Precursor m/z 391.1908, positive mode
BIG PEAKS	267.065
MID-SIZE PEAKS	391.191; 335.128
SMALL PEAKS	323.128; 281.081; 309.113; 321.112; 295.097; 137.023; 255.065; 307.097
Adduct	[M+H]+
Neutral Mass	390.1831
Formula	C25H26O4
Rdbe	13
Smiles	CC(C)=CCCC(C)=CCc1cc(-c2coc3cc(O)ccc3c2=O)ccc1O
Name	Corylifol A
Main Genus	Cullen
Instrument	Orbitrap ID-X
Collision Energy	20% (normalized)
